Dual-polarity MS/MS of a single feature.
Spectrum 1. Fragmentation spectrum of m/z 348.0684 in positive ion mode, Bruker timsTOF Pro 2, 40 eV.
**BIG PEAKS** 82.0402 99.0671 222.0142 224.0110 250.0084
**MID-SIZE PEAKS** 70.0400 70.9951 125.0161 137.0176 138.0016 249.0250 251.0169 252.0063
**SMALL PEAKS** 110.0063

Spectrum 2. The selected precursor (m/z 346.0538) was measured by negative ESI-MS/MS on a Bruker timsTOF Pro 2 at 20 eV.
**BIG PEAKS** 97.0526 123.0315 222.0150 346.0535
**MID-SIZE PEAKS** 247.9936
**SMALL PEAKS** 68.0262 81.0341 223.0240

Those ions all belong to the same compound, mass 347.0611 from 348.0684 as [M+H]+, 347.0611 from 346.0538 as [M-H]-.
{"formula": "C15H14ClN5OS", "fragments": "from the [M-H]- precursor, 247.9936 C12H7ClNOS-; 222.0150 C11H9ClNS-; 123.0315 C4H3N4O-; 97.0526 C3H5N4-", "smiles": "O=C(Cc1csc(Cc2cccc(Cl)c2)n1)NCc1nnc[nH]1", "name": "2-{2-[(3-chlorophenyl)methyl]-1,3-thiazol-4-yl}-N-[(4H-1,2,4-triazol-3-yl)methyl]acetamide"}
